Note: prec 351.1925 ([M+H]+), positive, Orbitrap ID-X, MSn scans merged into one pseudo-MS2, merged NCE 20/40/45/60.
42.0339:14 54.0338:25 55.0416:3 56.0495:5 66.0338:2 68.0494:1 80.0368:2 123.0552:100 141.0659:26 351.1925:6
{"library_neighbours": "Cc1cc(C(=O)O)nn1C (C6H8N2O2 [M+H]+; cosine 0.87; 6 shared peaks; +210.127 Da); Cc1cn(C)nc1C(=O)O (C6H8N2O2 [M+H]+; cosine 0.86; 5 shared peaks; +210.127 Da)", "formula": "C19H22N6O", "fragments": "123.0552 C6H7N2O+, 56.0495 C3H6N+, 54.0338 C3H4N+, 42.0339 C2H4N+", "smiles": "C1CC(c2nc(-c3ccccc3)n[nH]2)CCN1C(=O)c1cc(C)n(C)n1"}
